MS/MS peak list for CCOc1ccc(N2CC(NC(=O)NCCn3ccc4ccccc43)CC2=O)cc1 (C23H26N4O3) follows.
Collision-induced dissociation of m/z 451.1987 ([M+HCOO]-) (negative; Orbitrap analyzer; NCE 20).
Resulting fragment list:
abundant (30-100%)	44.998, 116.050, 202.086, 202.098, 405.193
less abundant (5-30%)	288.135
low abundance (0-5%)	41.998, 59.025, 85.040, 451.198
